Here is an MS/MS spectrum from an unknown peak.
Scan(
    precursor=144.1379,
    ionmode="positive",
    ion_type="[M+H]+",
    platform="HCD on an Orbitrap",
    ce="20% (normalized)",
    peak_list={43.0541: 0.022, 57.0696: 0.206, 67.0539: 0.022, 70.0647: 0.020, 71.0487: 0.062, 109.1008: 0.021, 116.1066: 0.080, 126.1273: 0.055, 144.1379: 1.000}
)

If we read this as [M+H]+, the neutral should be 144.1379 - 1.0073 = 143.1306 Da.
Only C8H17NO satisfies the 5 ppm criterion, deviating by -2.7 ppm (RDBE 1).
Interpretation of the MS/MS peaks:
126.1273 C8H16N+, loss of water (H2O)
116.1066 C6H14NO+, loss of ethylene (C2H4)
71.0487 C4H7O+, loss of C4H11N
57.0696 C4H9+, loss of C4H9NO; butyl cation
State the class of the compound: Carboximidic acids
Name: Valpromide; Formula: C8H17NO; SMILES: C(CCC)(CCC)C(N)=O
